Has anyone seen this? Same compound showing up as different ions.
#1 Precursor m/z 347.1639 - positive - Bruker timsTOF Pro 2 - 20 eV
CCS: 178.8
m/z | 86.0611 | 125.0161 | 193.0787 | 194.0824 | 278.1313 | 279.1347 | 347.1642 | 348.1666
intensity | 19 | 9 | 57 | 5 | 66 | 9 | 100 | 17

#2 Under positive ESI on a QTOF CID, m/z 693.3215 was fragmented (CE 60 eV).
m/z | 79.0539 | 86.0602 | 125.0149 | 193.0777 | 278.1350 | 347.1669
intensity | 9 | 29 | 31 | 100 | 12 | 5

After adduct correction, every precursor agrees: 346.1566 from 347.1639 as [M+H]+; 346.1571 from 693.3215 as [2M+H]+.
FORMULA: C18H23ClN4O
FRAGMENTS: from the [2M+H]+ precursor, 193.0777 C12H14Cl+, 125.0149 C7H6Cl+, 86.0602 C4H8NO+, 79.0539 C6H7+
SMILES: CN(C(=O)CCn1cncn1)C(c1ccc(Cl)cc1)C1CCCC1
